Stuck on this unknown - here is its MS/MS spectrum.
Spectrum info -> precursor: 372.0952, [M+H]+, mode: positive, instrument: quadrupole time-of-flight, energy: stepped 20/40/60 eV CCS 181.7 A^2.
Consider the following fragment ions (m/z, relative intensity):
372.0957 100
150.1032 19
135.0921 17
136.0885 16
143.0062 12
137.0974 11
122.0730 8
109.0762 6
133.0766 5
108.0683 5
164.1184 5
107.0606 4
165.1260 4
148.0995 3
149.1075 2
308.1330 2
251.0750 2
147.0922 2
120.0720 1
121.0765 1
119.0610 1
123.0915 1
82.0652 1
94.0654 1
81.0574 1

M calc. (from [M+H]+): 372.0952 - 1.0073 = 371.0879 Da
Accurate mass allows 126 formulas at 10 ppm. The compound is C16H19ClFN3O2S (+2.3 ppm, 8 rings plus double bonds).
Going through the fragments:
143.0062 C7H5ClF+, loss of C9H15N3O2S
135.0921 C8H11N2+, loss of C8H9ClFNO2S
133.0766 C8H9N2+, loss of C8H11ClFNO2S
109.0762 C6H9N2+, loss of C10H11ClFNO2S
108.0683 C6H8N2+, loss of C10H12ClFNO2S
Substructure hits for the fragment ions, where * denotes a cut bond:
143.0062 *Cc1cc(Cl)ccc1F
135.0921 *C1CCCc2c1cnn2C
133.0766 *C1CCCc2c1cnn2C
109.0762 *CCc1c(*)cnn1C
Candidate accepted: CN(C1CCCc2c1cnn2C)S(=O)(=O)Cc1cc(Cl)ccc1F, C16H19ClFN3O2S.
